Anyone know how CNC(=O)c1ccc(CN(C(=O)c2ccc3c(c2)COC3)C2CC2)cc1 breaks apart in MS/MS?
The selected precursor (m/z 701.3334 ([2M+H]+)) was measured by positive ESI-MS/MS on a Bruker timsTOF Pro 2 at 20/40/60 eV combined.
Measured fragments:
strong (>30%): 147.0445 [C9H7O2+] 351.1711 [C21H23N2O3+]
medium (5-30%): 119.0495 [C8H7O+] 148.0763 [C9H10NO+] 174.0918 [C11H12NO+]
weak (<5%): 120.0811 [C8H10N+] 320.1279 [C20H18NO3+]
Collision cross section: 257.9
